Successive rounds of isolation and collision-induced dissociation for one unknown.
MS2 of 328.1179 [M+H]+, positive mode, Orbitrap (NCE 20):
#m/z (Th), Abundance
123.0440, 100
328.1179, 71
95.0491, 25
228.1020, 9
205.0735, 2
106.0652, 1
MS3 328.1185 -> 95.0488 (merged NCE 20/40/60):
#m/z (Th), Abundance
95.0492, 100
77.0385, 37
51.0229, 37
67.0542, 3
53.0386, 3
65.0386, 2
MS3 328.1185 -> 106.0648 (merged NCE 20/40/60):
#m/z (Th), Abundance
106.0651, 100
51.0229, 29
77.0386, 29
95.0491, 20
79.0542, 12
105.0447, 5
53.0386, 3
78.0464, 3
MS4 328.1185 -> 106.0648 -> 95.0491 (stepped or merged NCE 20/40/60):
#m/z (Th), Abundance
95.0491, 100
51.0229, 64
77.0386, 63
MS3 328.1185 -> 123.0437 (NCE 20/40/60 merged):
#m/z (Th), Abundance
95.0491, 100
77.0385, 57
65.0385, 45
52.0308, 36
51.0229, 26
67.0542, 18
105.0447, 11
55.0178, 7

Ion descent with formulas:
C18H18NO5+ -(C12H11NO4)-> C6H7O+
C18H18NO5+ -(C11H10O5)-> C7H8N+
C18H18NO5+ -(C11H11NO3)-> C7H7O2+
Formula: C18H17NO5
Class: Benzenoids > Benzene and substituted derivatives > Diphenylethers
Smiles: c1cccc(Oc2ccc(N3CC(C(=O)O)CC3=O)cc2)c1OC
